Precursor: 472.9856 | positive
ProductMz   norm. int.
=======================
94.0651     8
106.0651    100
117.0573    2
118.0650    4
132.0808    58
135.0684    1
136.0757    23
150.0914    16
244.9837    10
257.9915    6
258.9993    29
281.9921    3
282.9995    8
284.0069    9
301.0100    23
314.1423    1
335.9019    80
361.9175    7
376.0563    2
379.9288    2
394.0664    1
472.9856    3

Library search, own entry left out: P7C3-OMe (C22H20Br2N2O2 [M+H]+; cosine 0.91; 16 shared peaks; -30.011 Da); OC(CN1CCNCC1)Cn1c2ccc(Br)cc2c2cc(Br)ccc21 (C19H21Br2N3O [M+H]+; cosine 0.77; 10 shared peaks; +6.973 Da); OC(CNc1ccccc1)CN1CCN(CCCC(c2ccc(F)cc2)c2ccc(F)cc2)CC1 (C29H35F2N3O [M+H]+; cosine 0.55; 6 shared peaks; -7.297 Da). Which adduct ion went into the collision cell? [M+H]+. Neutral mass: 471.9786. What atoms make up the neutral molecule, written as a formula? C21H18Br2N2O. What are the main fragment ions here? 335.9019 C13H8Br2N+; 132.0808 C9H10N+; 106.0651 C7H8N+. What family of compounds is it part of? Benzenoids > Benzene and substituted derivatives > Biphenyls and derivatives. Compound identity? P7C3. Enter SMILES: OC(CNc1ccccc1)Cn1c2ccc(Br)cc2c2cc(Br)ccc21. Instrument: Orbitrap ID-X. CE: NCE 30%.
